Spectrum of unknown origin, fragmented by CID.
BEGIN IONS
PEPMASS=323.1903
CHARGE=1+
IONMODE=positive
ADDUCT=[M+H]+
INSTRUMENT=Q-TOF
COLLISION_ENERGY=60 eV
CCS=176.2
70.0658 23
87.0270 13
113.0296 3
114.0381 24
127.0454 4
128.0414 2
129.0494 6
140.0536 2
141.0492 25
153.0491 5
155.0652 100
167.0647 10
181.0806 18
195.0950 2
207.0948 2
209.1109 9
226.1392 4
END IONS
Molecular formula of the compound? C16H26N4OS
Structural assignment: Cc1nc(N2CCCC(CNC(=O)C3CCCN3)C2)sc1C
